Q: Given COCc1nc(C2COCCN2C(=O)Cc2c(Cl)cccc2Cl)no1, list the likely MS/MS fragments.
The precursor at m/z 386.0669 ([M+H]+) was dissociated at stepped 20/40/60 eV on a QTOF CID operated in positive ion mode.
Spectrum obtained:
strong (>30%): 86.0603 158.9771
medium (5-30%): 200.1034 272.0244
weak (<5%): 123.0004
Collision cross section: 183.0
